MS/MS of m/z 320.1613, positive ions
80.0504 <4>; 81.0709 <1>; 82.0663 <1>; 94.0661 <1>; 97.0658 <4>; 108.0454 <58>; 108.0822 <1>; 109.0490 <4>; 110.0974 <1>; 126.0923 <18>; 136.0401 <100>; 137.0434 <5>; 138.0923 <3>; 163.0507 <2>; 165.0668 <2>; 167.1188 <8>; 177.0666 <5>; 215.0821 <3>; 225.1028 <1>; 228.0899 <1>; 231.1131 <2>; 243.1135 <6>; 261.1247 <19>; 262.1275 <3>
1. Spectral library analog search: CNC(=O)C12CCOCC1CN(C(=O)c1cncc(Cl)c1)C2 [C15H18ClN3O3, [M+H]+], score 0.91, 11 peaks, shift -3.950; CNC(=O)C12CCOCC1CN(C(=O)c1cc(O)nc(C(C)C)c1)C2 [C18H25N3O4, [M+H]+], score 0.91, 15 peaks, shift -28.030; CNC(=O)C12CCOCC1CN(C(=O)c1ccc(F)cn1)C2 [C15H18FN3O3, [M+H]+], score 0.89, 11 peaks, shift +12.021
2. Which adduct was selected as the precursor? [M+H]+
3. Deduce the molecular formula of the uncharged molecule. C16H21N3O4
4. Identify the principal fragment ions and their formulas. 261.1247 C14H17N2O3+; 136.0401 C7H6NO2+; 108.0454 C6H6NO+
5. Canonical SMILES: CNC(=O)C12CCOCC1CN(C(=O)c1cc(C)nc(O)c1)C2
6. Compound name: (3aR,7aR)-2-(2-hydroxy-6-methylpyridine-4-carbonyl)-N-methyl-octahydropyrano[3,4-c]pyrrole-7a-carboxamide
7. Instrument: Bruker timsTOF Pro 2
8. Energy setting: 40 eV
9. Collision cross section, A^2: 180.0
